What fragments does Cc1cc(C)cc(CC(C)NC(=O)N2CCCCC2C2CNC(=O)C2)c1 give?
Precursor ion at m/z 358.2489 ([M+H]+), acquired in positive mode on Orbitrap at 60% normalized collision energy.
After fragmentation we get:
| m/z | rel. int. | ion |
|---|---|---|
| 67.0539 | 12 | C5H7+ |
| 70.0648 | 6 | C4H8N+ |
| 81.0695 | 4 | C6H9+ |
| 82.0647 | 3 | C5H8N+ |
| 84.0804 | 36 | C5H10N+ |
| 95.0851 | 4 | C7H11+ |
| 96.0440 | 3 | C5H6NO+ |
| 96.0804 | 4 | C6H10N+ |
| 98.0960 | 4 | C6H12N+ |
| 109.1008 | 4 | C8H13+ |
| 110.0960 | 6 | C7H12N+ |
| 112.0753 | 5 | C6H10NO+ |
| 119.0851 | 8 | C9H11+ |
| 124.1116 | 18 | C8H14N+ |
| 134.0960 | 4 | C9H12N+ |
| 138.0910 | 4 | C8H12NO+ |
| 150.0910 | 11 | C9H12NO+ |
| 152.1066 | 100 | C9H14NO+ |
| 169.1332 | 40 | C9H17N2O+ |
| 195.1124 | 4 | C10H15N2O2+ |
